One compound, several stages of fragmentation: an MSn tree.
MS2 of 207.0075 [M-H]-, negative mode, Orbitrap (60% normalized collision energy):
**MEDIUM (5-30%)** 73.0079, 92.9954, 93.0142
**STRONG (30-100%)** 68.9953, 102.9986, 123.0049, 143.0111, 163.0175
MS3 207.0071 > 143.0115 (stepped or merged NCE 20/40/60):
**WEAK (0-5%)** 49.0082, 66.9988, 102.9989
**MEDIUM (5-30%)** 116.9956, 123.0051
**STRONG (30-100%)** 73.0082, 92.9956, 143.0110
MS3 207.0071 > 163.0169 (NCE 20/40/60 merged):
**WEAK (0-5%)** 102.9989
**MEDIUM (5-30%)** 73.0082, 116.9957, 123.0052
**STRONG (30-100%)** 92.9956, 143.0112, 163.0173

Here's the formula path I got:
C8H3F4O2- -(CHFO2)-> C7H2F3-
C8H3F4O2- -(CO2)-> C7H3F4-
{"formula": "C8H4F4O2", "smiles": "O=C(O)c1ccc(F)cc1C(F)(F)F"}
